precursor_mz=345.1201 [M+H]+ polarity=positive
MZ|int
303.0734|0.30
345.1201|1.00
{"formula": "C17H20N4S2", "fragments": "303.0734 C14H15N4S2+", "groups": "thioether; benzene ring; thiophene", "smiles": "c1cccc(-c2cc(-c3nnc(SC(C)C)n3CC)c(N)s2)c1", "instrument": "Orbitrap ID-X", "collision_energy": "NCE 20%"}
